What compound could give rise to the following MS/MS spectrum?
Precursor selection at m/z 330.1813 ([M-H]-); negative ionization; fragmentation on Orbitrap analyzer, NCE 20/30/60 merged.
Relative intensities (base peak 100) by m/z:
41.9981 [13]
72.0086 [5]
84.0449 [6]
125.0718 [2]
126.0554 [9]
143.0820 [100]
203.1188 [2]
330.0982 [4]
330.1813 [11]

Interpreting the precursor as [M-H]- gives M = 330.1813 + 1.0073, i.e. 331.1886 Da.
Considering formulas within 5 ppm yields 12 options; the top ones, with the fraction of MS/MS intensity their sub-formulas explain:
C12H26N7O2P +0.1 ppm, 100%
C11H22FN9O2 +1.6 ppm, 100%
C18H25N3O3 -3.1 ppm, 100%
Candidate C18H25N3O3 preferred (-3.1 ppm, RDBE 8); candidates such as C12H26N7O2P achieve the same coverage only with more heteroatom kinds.
Consistent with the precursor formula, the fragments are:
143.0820 C6H11N2O2-, loss of C12H13NO
126.0554 C6H8NO2-, loss of C12H16N2O
84.0449 C4H6NO-, loss of C14H18N2O2
72.0086 C2H2NO2-, loss of C16H22N2O
41.9981 CNO-, loss of C17H24N2O2; cyanate
The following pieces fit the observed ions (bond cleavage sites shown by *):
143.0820 *NCC1CCC(C(N)=O)O1
126.0554 *CC1CCC(C(N)=O)O1
84.0449 *CCC(*)C(N)=O
72.0086 *OC(*)C(N)=O
We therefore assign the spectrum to Cc1ccc2c(c1)C(NC(=O)NCC1CCC(C(N)=O)O1)C(C)C2, a compound of formula C18H25N3O3.
